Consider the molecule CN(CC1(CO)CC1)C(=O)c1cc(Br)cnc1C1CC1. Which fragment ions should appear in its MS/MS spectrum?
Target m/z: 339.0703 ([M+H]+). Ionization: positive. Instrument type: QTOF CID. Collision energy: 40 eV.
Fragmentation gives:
ms2 <- data.frame(mz = c(117.058, 145.053, 194.968, 195.976, 197.993, 207.976, 223.971, 225.987, 237.003, 255.013),
  intensity = c(0.51, 0.24, 0.04, 0.34, 0.05, 0.06, 1.00, 0.05, 0.03, 0.35),
  label = c("C8H7N+", "C9H7NO+", "C8H6BrN+", "C8H7BrN+", "C8H9BrN+", "C9H7BrN+", "C9H7BrNO+", "C9H9BrNO+", "C10H10BrN2+", "C10H12BrN2O+"))
